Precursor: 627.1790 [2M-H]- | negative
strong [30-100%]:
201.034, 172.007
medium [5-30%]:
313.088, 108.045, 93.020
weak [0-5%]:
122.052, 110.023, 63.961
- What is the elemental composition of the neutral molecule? C13H18N2O5S
- MS2 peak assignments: 201.034 C7H9N2O3S-; 172.007 C6H6NO3S-; 108.045 C6H6NO-
- Annotated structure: COc1cncc(S(=O)(=O)N(C)C2(C(=O)O)CCCC2)c1
- Instrument: Bruker timsTOF Pro 2
- Collision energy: 60 eV
- CCS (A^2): 231.9
